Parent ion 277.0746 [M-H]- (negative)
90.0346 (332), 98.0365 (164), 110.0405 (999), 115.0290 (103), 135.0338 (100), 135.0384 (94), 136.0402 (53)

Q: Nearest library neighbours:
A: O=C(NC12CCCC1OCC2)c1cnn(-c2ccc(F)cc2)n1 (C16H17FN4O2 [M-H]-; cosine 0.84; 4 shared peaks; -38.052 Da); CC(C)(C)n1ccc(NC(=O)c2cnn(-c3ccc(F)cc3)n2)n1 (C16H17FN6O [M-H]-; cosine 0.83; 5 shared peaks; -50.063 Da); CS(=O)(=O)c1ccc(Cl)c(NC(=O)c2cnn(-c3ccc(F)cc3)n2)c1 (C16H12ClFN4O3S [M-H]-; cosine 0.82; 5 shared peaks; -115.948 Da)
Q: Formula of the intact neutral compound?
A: C12H11FN4O3
Q: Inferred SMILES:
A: Cc1nc(C(=O)NCC(=O)O)nn1-c1ccc(F)cc1
Q: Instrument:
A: Bruker timsTOF Pro 2
Q: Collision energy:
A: 60 eV
Q: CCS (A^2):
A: 176.9
